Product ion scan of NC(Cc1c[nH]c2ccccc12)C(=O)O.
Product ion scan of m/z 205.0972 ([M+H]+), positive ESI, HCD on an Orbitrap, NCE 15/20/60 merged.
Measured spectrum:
strong (>30%): 118.0648 [C8H8N+] 146.0599 188.0705 [C11H10NO2+]
medium (5-30%): 91.0539 115.0539 [C9H7+] 117.0570 [C8H7N+] 143.0727 [C10H9N+] 144.0806 [C10H10N+]
